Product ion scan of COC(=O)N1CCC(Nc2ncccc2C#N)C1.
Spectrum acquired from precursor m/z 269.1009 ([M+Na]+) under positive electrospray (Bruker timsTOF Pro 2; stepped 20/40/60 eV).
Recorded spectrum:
(121.077, 1.000) C7H9N2+; (269.101, 0.577) C12H14N4NaO2+; (108.045, 0.183) C6H6NO+; (92.048, 0.143) C4H7NNa+; (92.050, 0.134); (136.062, 0.058); (91.055, 0.056); (105.075, 0.056); (149.097, 0.052); (160.094, 0.052); (164.110, 0.044); (93.072, 0.033); (95.061, 0.033) C5H7N2+
